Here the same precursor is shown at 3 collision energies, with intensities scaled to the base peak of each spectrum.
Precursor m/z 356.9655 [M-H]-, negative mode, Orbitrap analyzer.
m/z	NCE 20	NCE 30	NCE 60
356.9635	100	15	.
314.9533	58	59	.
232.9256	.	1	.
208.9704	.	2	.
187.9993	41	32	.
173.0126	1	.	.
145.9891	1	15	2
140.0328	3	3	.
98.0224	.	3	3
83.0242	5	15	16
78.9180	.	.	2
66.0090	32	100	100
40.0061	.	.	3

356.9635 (C11H10BrN4O3S-) dominates at low energy and 66.0090 (C2N3-) at high energy.
Give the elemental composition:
C11H11BrN4O3S
Please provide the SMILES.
CC(=O)Nc1n[nH]c(S(=O)(=O)Cc2ccc(Br)cc2)n1
